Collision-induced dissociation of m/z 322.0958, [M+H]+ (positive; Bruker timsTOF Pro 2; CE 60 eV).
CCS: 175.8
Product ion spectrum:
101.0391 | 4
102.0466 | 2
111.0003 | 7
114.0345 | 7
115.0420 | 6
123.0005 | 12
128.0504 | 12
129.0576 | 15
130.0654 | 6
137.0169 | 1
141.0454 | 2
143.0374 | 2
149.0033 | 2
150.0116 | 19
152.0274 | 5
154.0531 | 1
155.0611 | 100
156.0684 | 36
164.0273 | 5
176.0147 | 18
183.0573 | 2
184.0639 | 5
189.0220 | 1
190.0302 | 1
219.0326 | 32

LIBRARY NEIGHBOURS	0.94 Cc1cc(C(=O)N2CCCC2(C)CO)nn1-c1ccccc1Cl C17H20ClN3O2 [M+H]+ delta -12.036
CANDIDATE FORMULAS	C8H15F4N5O2S (+0.8 ppm), C15H16ClN3O3 (+1.6 ppm), C9H20FNO8S (-2.6 ppm); 68 CHNOPSFCl formulas within 10 ppm
FORMULA	C15H16ClN3O3
NAME	2-{[1-(2-chlorophenyl)-5-methyl-1H-pyrazol-3-yl]formamido}butanoic acid
SMILES	CCC(NC(=O)c1cc(C)n(-c2ccccc2Cl)n1)C(=O)O
